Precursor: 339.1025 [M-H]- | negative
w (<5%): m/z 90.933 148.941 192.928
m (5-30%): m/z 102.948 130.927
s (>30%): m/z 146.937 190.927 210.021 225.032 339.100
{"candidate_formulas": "C15H20N2O5S (+1.4 ppm), C14H22ClFO6 (+2.6 ppm), C13H22FO7P (+3.1 ppm); 43 CHNOPSFCl formulas within 5 ppm", "formula": "C15H20N2O5S", "instrument": "Orbitrap ID-X", "collision_energy": "NCE 20%"}
